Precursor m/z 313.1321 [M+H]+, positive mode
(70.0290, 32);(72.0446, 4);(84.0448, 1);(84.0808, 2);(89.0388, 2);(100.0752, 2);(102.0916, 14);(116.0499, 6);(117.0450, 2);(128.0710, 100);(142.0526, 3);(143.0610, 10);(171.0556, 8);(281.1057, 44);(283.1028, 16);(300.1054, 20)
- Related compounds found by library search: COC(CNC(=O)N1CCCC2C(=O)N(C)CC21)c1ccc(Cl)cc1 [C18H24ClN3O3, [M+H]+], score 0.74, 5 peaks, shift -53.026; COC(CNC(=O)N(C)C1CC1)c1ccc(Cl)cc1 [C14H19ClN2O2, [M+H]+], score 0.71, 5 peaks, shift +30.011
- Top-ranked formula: C15H21ClN2O3
- Observed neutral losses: CH4O (methanol) to 281.1057
- Write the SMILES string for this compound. COC(CNC(=O)N1CCOC(C)C1)c1ccc(Cl)cc1
- Name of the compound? N-[2-(4-chlorophenyl)-2-methoxyethyl]-2-methylmorpholine-4-carboxamide
- Which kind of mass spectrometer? Bruker timsTOF Pro 2
- CE: stepped 20/40/60 eV
- Collision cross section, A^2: 175.7
